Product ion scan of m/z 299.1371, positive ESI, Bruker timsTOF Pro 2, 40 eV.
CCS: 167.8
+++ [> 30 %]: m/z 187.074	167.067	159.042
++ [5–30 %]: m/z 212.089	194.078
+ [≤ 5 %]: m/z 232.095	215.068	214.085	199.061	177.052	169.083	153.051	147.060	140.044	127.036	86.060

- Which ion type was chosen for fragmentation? [M+H]+
- Candidate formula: C15H17F3N2O
- Does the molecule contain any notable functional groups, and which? amide; nitrile; benzene ring; trifluoromethyl
- Structure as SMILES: CC(CC#N)NC(=O)C(C)(C)c1cccc(C(F)(F)F)c1
- Name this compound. N-(1-cyanopropan-2-yl)-2-methyl-2-[3-(trifluoromethyl)phenyl]propanamide
